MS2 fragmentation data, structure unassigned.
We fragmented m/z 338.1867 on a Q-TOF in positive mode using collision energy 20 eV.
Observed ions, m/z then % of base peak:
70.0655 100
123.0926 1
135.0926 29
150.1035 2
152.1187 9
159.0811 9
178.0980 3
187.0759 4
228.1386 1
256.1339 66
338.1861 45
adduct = [M+H]+
formula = C20H23N3O2
smiles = Cc1ccc2c(CC(=O)N3CCCC3c3cnn(C)c3)coc2c1C
